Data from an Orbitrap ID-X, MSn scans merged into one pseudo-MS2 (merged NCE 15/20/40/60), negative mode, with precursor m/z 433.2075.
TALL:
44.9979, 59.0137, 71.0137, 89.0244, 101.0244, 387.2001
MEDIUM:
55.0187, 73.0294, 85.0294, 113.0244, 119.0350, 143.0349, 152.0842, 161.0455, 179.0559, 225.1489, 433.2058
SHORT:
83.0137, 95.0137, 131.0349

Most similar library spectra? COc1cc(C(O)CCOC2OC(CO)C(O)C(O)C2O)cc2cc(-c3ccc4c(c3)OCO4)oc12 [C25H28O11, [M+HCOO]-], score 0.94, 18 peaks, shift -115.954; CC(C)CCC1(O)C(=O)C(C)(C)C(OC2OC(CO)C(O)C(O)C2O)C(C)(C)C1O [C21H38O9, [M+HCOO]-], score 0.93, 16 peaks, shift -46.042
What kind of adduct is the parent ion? [M+HCOO]-
Formula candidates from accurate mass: C19H32O8 (-1.1 ppm), C20H33FO4S (+2.4 ppm), C17H32ClF3N2O2 (-2.9 ppm), C19H36Cl2F2O (-4.7 ppm); 35 CHNOPSFCl formulas within 5 ppm
What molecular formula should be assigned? C19H32O8
Give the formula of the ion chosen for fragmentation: C20H33O10-
Degree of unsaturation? 4
Which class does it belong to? Fatty Acyls / Fatty acyl glycosides
Which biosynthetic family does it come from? Terpenoids / Apocarotenoids
Common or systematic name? icariside B5
SMILES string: CC1=CC(=O)CC(C)(C)C1(O)CCC(C)OC1OC(CO)C(O)C(O)C1O
